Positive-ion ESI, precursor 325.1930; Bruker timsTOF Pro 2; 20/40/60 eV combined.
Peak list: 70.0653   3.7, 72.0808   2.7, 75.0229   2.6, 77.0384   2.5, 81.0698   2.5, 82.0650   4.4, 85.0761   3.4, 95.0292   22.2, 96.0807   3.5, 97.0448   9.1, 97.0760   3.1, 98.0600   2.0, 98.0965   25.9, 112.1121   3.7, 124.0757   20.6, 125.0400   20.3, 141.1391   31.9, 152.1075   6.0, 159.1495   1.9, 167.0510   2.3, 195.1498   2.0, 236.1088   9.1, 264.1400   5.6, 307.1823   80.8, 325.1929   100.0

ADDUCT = [M+H]+
FORMULA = C17H25FN2O3
SMILES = C(CC(=O)N1CCN(CC(C)(C)O)CC1)Oc1cccc(F)c1
